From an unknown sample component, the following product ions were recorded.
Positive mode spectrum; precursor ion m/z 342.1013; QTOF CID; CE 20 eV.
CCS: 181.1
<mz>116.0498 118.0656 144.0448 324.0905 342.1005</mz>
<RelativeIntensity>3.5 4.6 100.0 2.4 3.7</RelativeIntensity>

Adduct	[M+H]+
Formula	C18H16ClN3O2
Smiles	c1(C(=O)Nc2cc(NC(=O)CC)ccc2Cl)cccc2cc[nH]c12
